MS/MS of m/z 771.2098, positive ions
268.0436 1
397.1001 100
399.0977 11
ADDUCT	[2M+Na]+
FORMULA	C19H19FN2O3S
INSTRUMENT	Bruker timsTOF Pro 2
COLLISION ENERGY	40 eV
CCS	264.0
